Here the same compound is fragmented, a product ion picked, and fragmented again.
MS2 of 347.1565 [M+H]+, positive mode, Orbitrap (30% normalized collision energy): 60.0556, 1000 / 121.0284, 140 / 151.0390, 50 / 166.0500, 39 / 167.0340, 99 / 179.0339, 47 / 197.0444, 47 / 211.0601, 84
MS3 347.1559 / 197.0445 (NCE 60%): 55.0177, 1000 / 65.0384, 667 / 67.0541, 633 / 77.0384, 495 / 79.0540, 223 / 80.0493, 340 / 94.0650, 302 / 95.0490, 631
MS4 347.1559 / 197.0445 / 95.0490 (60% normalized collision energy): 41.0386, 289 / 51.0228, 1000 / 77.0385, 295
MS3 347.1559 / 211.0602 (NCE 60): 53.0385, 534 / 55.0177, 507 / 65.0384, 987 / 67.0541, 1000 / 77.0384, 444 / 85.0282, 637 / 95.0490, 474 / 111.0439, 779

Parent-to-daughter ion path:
C13H23N4O7+, minus C4H14N4O2 gives C9H9O5+, minus C3H2O4 gives C6H7O+
C13H23N4O7+, minus C3H12N4O2 gives C10H11O5+
1. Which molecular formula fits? C13H22N4O7
2. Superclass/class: Carboxylic acids and derivatives / Carboxylic acid derivatives
3. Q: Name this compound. Laninamivir
4. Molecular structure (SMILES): COC(C(O)CO)C1OC(C(=O)O)=CC(N=C(N)N)C1NC(C)=O
